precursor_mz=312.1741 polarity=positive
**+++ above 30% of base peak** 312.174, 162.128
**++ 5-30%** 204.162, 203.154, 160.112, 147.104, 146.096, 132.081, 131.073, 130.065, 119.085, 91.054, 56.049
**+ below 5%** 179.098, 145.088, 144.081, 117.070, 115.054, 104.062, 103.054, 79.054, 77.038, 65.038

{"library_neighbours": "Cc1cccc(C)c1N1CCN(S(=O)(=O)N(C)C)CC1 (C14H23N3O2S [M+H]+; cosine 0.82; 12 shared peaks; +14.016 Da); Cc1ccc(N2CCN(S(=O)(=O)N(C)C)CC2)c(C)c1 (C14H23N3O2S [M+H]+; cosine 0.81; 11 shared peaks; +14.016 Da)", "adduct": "[M+H]+", "neutral_mass": "311.1667", "formula": "C15H25N3O2S", "groups": "aniline nitrogen; sulfonamide; benzene ring; piperazine", "smiles": "Cc1cc(C)c(N2CCN(S(=O)(=O)N(C)C)CC2)c(C)c1", "instrument": "Orbitrap ID-X, MSn scans merged into one pseudo-MS2", "collision_energy": "NCE 20/30/40/60 merged"}
